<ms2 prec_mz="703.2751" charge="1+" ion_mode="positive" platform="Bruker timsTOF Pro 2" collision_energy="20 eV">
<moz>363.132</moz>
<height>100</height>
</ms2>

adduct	[2M+Na]+
formula	C19H20N2O4
fragments	363.132 C19H20N2NaO4+
